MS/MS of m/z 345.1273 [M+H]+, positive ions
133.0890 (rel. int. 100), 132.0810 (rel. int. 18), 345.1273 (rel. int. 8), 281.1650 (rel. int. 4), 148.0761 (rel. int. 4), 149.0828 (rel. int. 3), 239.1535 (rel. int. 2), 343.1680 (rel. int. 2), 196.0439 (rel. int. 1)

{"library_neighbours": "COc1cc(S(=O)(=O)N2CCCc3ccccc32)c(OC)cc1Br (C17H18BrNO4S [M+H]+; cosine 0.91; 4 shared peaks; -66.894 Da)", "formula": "C18H20N2O3S", "fragments": "148.0761 C9H10NO+; 133.0890 C9H11N+; 132.0810 C9H10N+", "smiles": "CC(=O)Nc1cc(S(=O)(=O)Nc2ccc3c(c2)CCC3)ccc1C", "instrument": "Bruker timsTOF Pro 2", "collision_energy": "20 eV", "ccs": "171.8"}
